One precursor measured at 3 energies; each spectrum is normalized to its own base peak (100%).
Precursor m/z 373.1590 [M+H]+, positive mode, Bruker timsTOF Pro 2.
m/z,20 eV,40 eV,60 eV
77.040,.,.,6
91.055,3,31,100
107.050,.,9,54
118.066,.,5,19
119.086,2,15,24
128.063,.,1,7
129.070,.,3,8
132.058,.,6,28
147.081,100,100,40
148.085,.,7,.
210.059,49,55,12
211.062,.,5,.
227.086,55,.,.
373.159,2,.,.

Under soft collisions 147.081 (C10H11O+) leads; under hard collisions 91.055 (C7H7+) leads.
Fragments: 210.059 C10H12NO2S+, 147.081 C10H11O+, 132.058 C9H8O+, 119.086 C9H11+, 118.066 C8H8N+, 107.050 C7H7O+, 91.055 C7H7+
Formula: C20H24N2O3S
Smiles: O=S1(=O)CCCN1c1cccc(CNC2CCCOc3ccccc32)c1
